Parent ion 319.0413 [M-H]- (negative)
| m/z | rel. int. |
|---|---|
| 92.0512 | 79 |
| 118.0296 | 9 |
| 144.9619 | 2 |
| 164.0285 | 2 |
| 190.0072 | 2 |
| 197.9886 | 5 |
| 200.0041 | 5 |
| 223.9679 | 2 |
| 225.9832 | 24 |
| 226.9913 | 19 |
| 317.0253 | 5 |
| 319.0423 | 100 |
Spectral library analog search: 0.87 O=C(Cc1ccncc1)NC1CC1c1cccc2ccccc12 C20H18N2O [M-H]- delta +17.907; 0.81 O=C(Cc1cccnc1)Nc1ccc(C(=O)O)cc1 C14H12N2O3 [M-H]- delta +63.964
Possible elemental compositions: C12H17O6PS (+0.7 ppm), C16H14Cl2N2O (+0.8 ppm), C9H10ClF5N4O (+7.0 ppm); 95 CHNOPSFCl formulas within 10 ppm
Anyone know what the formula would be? C16H14Cl2N2O
Top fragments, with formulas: 226.9913 C10H7Cl2NO-; 225.9832 C10H6Cl2NO-; 92.0512 C6H6N-
Q: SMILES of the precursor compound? O=C(Cc1cccnc1)NC1(c2ccc(Cl)c(Cl)c2)CC1
Identify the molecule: N-[1-(3,4-dichlorophenyl)cyclopropyl]-2-(pyridin-3-yl)acetamide
Instrument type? Bruker timsTOF Pro 2
Collision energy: 20 eV
CCS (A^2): 174.3
